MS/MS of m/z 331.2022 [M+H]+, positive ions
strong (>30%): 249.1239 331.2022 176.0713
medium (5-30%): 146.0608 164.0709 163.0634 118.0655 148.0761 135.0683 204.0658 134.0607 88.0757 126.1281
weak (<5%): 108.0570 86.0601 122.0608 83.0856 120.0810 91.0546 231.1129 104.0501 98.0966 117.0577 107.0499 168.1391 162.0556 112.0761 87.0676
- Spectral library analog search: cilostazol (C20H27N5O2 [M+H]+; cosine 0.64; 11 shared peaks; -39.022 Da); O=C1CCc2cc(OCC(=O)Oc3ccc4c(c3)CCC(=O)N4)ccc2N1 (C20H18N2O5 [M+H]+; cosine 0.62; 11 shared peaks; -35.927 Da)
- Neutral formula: C19H26N2O3
- Give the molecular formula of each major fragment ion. 249.1239 C13H17N2O3+, 176.0713 C10H10NO2+, 164.0709 C9H10NO2+, 163.0634 C9H9NO2+, 148.0761 C9H10NO+, 146.0608 C9H8NO+, 135.0683 C8H9NO+, 118.0655 C8H8N+
- Canonical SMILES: CCN(C(=O)COc1ccc2c(c1)NC(=O)CC2)C1CCCCC1
- MS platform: Bruker timsTOF Pro 2
- CE: stepped 20/40/60 eV
- CCS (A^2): 190.2
